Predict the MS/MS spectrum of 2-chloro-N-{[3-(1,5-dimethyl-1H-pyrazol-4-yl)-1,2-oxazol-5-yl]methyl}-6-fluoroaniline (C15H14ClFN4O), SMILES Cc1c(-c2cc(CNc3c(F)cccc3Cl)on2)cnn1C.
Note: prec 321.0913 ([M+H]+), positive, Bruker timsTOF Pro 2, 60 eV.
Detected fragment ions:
strong (>30%): 95.0614 96.0688 [C5H8N2+] 122.0719 148.0877
medium (5-30%): 80.0505 81.0456 94.0656 107.0610 111.0003 119.0611 121.0765 131.0610 133.0641 134.0714 [C7H8N3+] 158.0172 [C7H6ClFN+]
weak (<5%): 177.0906
Collision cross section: 179.2
